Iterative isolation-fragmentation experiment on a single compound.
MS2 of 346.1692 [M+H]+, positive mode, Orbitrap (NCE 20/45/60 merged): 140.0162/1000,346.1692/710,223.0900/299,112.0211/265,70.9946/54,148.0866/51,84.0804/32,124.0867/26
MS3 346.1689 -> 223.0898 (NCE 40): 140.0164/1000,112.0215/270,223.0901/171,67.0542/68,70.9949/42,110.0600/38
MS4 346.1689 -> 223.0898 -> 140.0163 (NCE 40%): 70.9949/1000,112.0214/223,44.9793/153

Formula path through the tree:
C17H24N5OS+ -(C6H9N3)-> C11H15N2OS+ -(C5H9N)-> C6H6NOS+
MolecularFormula: C17H23N5OS. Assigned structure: C1CCC(N(C)c2ncc(C)cn2)CN1C(=O)c1sc(C)nc1C.
